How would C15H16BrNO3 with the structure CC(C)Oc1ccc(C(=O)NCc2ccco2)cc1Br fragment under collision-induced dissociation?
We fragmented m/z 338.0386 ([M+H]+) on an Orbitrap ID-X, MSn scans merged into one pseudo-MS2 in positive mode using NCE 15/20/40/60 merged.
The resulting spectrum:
mz <- c(53.038, 63.023, 64.031, 81.033, 92.026, 110.036, 116.933, 142.949, 188.954, 198.939, 240.986, 338.038)
rel_int <- c(6, 9, 7, 42, 27, 3, 7, 42, 3, 100, 68, 3)
label <- c("C4H5+", "C5H3+", "C5H4+", "C5H5O+", NA, NA, NA, "C5H4Br+", NA, "C7H4BrO2+", "C10H10BrO2+", "C15H17BrNO3+")
